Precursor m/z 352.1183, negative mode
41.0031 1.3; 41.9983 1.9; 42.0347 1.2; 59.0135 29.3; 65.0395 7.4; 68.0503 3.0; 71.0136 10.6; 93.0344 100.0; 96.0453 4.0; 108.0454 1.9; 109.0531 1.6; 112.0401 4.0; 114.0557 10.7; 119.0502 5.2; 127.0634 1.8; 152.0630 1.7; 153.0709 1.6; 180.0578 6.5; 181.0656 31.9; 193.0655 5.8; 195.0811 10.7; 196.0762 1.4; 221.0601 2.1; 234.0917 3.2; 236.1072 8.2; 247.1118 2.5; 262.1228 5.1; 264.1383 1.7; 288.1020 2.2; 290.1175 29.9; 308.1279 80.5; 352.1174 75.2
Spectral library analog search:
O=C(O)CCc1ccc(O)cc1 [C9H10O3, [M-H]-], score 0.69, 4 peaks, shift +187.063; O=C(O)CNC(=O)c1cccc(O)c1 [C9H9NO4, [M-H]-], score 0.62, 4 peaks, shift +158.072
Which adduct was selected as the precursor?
[M-H]-
Formula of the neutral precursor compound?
C20H19NO5
Which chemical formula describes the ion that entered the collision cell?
C20H18NO5-
Chemical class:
Organoheterocyclic compounds > Benzopyrans > 1-benzopyrans
Functional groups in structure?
carboxylic acid; primary amine; benzene ring
What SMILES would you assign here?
NC(CC1c2ccccc2Oc2ccccc21)(C(=O)O)C1CC1C(=O)O
MS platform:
Orbitrap ID-X, MSn scans merged into one pseudo-MS2
CE:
NCE 20/30/40/60 merged
